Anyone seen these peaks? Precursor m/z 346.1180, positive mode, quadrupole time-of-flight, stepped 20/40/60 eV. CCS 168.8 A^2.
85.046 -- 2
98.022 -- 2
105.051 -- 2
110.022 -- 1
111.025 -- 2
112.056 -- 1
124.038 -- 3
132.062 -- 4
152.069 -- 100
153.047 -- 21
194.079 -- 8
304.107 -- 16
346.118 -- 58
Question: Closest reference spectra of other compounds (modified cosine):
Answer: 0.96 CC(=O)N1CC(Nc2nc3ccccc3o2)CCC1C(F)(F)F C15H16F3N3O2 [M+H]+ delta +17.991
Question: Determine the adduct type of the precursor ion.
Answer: [M+H]+
Question: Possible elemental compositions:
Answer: C15H15F4N3O2 (+2.0 ppm), C20H18ClF2N (+3.3 ppm), C9H21Cl2N7O3 (+7.0 ppm); 79 CHNOPSFCl formulas within 10 ppm
Question: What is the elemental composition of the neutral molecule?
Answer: C15H15F4N3O2
Question: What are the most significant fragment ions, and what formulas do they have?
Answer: 304.107 C13H14F4N3O+, 194.079 C8H11F3NO+, 152.069 C6H9F3N+
Question: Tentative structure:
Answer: CC(=O)N1CC(Nc2nc3cc(F)ccc3o2)CCC1C(F)(F)F
Question: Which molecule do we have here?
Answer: 1-{5-[(5-fluoro-1,3-benzoxazol-2-yl)amino]-2-(trifluoromethyl)piperidin-1-yl}ethan-1-one
